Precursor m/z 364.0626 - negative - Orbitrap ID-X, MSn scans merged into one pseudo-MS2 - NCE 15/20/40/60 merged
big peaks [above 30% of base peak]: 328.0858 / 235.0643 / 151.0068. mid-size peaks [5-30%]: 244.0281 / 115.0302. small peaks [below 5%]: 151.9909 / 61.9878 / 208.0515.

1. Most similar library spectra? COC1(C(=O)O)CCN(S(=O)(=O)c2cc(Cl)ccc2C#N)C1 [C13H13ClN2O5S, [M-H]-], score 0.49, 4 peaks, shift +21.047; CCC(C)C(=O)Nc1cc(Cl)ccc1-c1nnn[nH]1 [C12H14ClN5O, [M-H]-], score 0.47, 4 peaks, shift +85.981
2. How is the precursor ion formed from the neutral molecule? [M+Cl]-
3. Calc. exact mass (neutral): 329.0931
4. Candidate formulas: C17H16ClN3O2 (+0.3 ppm), C9H17ClF5N3O2 (+0.8 ppm), C12H19ClF3N3S (-2.5 ppm), C14H17ClFN3O3 (-3.2 ppm), C10H13ClFN9O (+5.0 ppm); 29 CHNOPSFCl formulas within 5 ppm
5. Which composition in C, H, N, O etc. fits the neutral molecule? C17H16ClN3O2
6. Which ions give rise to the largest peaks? 328.0858 C17H15ClN3O2-, 244.0281 C12H7ClN3O-
7. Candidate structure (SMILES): CCCCC(=O)Nc1ccc(-c2nc3ncccc3o2)c(Cl)c1
